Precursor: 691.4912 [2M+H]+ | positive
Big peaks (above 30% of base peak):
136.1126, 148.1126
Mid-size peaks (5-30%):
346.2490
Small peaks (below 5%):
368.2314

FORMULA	C20H31N3O2
SMILES	CCCNc1ccc(CNC(=O)N2CCOC3(CCCCC3)C2)cc1
INSTRUMENT	Bruker timsTOF Pro 2
COLLISION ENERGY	40 eV
CCS	269.5
